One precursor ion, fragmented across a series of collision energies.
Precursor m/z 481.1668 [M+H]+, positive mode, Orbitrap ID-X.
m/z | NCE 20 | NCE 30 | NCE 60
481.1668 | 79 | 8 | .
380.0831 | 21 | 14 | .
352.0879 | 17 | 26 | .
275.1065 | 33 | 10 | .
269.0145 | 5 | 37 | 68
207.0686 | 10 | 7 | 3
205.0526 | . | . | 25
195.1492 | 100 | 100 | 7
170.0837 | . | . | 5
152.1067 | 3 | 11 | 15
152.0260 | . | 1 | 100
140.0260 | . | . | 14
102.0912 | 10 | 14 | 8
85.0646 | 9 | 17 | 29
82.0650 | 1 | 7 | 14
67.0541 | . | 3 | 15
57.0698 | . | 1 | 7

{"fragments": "380.0831 C17H19ClN3O3S+, 352.0879 C16H19ClN3O2S+, 269.0145 C11H10ClN2O2S+, 205.0526 C11H10ClN2+, 195.1492 C11H19N2O+, 152.1067 C9H14NO+, 102.0912 C5H12NO+, 85.0646 C5H9O+", "formula": "C22H29ClN4O4S", "smiles": "Cc1nn(-c2ccc(Cl)cc2)c(C)c1S(=O)(=O)N1CCC(C(=O)NCC2CCCO2)CC1", "name": "1-{[1-(4-CHLOROPHENYL)-3,5-DIMETHYL-1H-PYRAZOL-4-YL]SULFONYL}-N-[(OXOLAN-2-YL)METHYL]PIPERIDINE-4-CARBOXAMIDE"}
